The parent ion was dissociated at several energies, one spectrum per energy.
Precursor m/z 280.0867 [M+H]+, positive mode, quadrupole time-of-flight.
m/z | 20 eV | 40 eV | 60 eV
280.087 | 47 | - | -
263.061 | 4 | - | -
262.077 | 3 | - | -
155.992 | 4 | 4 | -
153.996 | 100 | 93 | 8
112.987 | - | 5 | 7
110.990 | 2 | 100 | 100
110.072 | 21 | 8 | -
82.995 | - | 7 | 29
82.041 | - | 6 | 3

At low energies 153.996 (C6H4NO2S+) dominates the spectrum; 110.990 (C5H3OS+) does so at high energies.
1. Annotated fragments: 153.996 C6H4NO2S+; 110.990 C5H3OS+; 110.072 C5H8N3+; 82.995 C4H3S+
2. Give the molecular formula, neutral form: C11H13N5O2S
3. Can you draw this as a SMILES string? CCn1ncnc1CNC(=O)c1ccc(C(N)=O)s1
